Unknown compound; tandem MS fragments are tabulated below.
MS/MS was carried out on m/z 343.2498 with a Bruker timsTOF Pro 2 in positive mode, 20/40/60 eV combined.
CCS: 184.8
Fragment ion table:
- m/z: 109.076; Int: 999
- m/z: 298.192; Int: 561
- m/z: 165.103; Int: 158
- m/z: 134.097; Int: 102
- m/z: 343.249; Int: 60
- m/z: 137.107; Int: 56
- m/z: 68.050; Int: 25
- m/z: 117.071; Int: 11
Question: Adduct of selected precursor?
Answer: [M+H]+
Question: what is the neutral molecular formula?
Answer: C20H30N4O
Question: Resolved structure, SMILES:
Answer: Cc1ccc(C(CNC(=O)C(C)Cc2c(C)n[nH]c2C)N(C)C)cc1
